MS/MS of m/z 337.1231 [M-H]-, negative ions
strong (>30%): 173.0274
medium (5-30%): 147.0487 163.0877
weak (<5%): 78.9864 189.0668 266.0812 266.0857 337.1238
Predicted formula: C16H22N2O4S
Structure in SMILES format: c1ccc(N(CCC(N)=O)C(=O)CS(=O)(=O)C2CCCC2)cc1
MS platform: Bruker timsTOF Pro 2
Which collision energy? 20 eV
Collision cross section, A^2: 182.1
